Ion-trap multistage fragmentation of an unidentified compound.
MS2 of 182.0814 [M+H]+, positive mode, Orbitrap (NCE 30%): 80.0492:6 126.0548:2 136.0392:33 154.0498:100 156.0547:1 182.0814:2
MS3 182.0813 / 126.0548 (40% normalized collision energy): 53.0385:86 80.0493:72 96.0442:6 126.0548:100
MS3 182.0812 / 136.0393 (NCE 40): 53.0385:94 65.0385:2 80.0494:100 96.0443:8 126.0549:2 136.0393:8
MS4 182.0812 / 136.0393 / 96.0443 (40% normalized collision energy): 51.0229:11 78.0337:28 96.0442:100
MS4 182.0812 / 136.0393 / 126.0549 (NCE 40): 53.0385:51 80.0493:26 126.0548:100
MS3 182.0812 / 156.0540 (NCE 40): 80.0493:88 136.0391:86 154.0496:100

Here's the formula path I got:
C9H12NO3+, minus C3H4O gives C6H8NO2+
C9H12NO3+, minus C2H6O gives C7H6NO2+, minus C2O gives C5H6NO+
Question: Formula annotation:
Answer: C9H11NO3
Question: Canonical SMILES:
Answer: CCOc1nccc(C)c1C(=O)O
